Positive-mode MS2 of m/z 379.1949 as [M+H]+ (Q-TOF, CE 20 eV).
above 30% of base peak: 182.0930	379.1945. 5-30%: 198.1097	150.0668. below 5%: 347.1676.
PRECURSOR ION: C19H25F2N4O2+
FORMULA: C19H24F2N4O2
SMILES: COCCc1cc(NC(=O)N2CCCC(c3cc(F)ccc3F)C2)n(C)n1
